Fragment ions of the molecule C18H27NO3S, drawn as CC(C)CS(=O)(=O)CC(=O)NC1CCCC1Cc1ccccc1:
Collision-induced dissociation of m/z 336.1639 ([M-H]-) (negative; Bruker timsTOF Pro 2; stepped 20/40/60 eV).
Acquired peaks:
m/z;Int.;Ion
336.1640;1.00;C18H26NO3S-
78.9866;0.79;CH3O2S-
135.0488;0.72;C5H11O2S-
63.9633;0.18;O2S-
216.1391;0.05;C14H18NO-
77.9785;0.03;CH2O2S-
93.0020;0.03;C2H5O2S-
Ion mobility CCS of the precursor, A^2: 185.5
